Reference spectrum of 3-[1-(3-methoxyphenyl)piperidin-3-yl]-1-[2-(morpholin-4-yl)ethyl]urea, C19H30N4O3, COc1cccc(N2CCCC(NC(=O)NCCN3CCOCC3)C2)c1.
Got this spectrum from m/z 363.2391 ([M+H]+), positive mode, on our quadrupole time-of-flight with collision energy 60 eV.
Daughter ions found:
m/z	Abundance (%)	ion
107.0490	14	C7H7O+
114.0917	36	C6H12NO+
134.0604	39	C8H8NO+
157.0979	20	C7H13N2O2+
162.0925	45	C10H12NO+
175.0993	33	C9H11N4+
188.1080	28	C12H14NO+
190.1226	100	C12H16NO+
CCS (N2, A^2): 271.3
